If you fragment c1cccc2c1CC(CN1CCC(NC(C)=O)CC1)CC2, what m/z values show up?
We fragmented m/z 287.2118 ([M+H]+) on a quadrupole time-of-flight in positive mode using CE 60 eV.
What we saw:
91.0554;98%,
98.0976;44%,
103.0552;14%,
105.0706;47%,
115.0552;100%,
117.0706;83%,
127.0552;13%,
128.0633;62%,
129.0703;49%,
130.0778;42%,
143.0863;14%,
145.1017;16%
